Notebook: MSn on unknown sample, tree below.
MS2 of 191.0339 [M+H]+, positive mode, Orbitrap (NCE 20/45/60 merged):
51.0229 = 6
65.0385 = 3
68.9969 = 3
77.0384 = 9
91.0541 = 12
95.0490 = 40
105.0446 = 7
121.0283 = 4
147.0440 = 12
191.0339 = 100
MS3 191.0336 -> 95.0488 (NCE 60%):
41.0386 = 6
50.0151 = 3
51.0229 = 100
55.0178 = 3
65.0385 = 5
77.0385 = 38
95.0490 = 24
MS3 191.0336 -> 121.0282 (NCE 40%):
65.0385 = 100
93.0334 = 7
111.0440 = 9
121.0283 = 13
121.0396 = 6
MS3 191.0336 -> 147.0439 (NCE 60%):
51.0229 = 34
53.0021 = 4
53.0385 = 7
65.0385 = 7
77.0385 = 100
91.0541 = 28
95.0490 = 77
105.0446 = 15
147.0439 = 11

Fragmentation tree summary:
C10H7O4+ -(CO2)-> C9H7O2+
- Provide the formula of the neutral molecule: C10H6O4
- Identity: chromocarb
- Output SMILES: c1ccc2oc(C(=O)O)cc(=O)c2c1
